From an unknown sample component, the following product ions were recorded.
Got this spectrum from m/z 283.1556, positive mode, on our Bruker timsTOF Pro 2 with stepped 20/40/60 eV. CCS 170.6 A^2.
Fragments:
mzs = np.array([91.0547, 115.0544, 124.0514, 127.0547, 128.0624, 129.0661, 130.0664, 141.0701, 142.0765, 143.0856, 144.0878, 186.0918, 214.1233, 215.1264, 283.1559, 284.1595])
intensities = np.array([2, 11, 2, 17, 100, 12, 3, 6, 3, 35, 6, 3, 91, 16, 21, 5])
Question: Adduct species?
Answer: [M+H]+
Question: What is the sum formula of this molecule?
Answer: C16H18N4O
Question: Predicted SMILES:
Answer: n1cncn1CCC(=O)N1Cc2ccccc2C2(CC2)C1
